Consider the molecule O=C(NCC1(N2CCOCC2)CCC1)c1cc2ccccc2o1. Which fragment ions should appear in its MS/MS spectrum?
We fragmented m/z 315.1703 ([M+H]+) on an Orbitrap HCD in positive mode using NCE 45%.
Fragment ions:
{"ms2": {"228.1020": [6, "C14H14NO2+"], "162.0549": [13, "C9H8NO2+"], "157.0761": [4, "C10H9N2+"], "154.1225": [4, "C9H16NO+"], "145.0283": [100, "C9H5O2+"], "126.0912": [3, "C7H12NO+"], "119.0490": [3, "C8H7O+"], "88.0756": [11, "C4H10NO+"], "67.0541": [4, "C5H7+"]}}
